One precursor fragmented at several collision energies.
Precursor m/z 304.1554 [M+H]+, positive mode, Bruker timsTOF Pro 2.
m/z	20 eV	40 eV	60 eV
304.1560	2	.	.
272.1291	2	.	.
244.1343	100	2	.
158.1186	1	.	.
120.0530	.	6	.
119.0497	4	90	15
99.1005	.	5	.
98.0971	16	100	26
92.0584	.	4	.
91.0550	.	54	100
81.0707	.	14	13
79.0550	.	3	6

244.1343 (C15H18NO2+) rules the low-energy spectrum, and 91.0550 (C7H7+) rules the high-energy one.
1. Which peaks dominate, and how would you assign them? 244.1343 C15H18NO2+, 119.0497 C8H7O+, 98.0971 C6H12N+, 91.0550 C7H7+, 81.0707 C6H9+
2. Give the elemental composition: C17H21NO4
3. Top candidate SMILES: COC(=O)C1(NC(=O)C2Cc3ccccc3O2)CCCCC1
